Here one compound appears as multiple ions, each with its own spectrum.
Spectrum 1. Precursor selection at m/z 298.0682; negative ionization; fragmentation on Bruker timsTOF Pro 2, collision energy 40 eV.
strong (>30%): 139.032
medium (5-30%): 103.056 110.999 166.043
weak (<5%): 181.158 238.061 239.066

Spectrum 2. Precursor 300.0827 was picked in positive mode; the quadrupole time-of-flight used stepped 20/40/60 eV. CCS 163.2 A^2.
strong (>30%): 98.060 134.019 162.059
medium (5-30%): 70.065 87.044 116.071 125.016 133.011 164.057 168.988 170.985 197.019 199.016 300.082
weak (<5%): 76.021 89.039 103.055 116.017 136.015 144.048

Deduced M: 299.0755 from 298.0682 as [M-H]-; 299.0754 from 300.0827 as [M+H]+.
Predicted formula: C14H18ClNO2S. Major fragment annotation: from the [M+H]+ precursor, 168.988 C8H6ClS+, 162.059 C6H12NO2S+, 134.019 C8H6S+, 116.071 C5H10NO2+, 98.060 C5H8NO+. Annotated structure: O=C(O)CCCN1CCSCC1c1ccc(Cl)cc1. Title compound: 4-[3-(4-chlorophenyl)thiomorpholin-4-yl]butanoic acid.
